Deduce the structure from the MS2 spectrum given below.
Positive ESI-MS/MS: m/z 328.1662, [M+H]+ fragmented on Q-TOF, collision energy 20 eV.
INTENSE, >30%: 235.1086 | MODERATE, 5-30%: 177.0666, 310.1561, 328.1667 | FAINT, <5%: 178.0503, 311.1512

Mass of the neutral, [M+H]+ basis: 328.1662 - 1.0073 = 327.1589 Da
36 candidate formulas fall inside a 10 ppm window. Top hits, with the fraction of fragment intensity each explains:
C11H21N9OS -0.2 ppm, 97%
C15H22FN3O4 -1.6 ppm, 97%
C18H21N3O3 +1.9 ppm, 97%
C16H26NO4P -3.1 ppm, 97%
C13H22ClN7O +4.5 ppm, 97%
Rather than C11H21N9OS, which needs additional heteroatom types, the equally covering C18H21N3O3 is selected (+1.9 ppm, RDBE 10).
The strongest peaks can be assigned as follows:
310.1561 C18H20N3O2+, loss of water (H2O)
235.1086 C12H15N2O3+, loss of C6H7N
177.0666 C9H9N2O2+, loss of C9H13NO
Substructures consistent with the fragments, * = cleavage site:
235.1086 *CC(C)NC(=O)c1coc2c1C(=O)NCCC2
Record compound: 4-oxo-N-[1-(phenylamino)propan-2-yl]-4H,5H,6H,7H,8H-furo[3,2-c]azepine-3-carboxamide [C18H21N3O3] CC(CNc1ccccc1)NC(=O)c1coc2c1C(=O)NCCC2
